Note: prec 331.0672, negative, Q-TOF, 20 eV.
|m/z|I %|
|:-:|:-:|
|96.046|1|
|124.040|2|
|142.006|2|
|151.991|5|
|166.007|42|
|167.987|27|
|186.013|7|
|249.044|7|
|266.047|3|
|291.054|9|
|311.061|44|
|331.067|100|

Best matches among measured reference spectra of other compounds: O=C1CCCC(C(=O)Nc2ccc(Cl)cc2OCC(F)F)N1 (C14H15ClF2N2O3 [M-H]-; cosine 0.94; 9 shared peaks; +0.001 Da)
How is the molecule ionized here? [M-H]-
Assigned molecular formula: C14H15ClF2N2O3
Q: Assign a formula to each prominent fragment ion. 311.061 C14H13ClFN2O3-; 291.054 C14H12ClN2O3-; 249.044 C12H10ClN2O2-; 186.013 C8H6ClFNO-; 166.007 C8H5ClNO-; 151.991 C7H3ClNO-
Which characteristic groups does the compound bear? amide; lactam; benzene ring; aryl chloride
Structure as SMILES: O=C1CCCC(C(=O)Nc2cccc(Cl)c2OCC(F)F)N1
Exam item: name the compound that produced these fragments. (2R)-N-[3-chloro-2-(2,2-difluoroethoxy)phenyl]-6-oxopiperidine-2-carboxamide
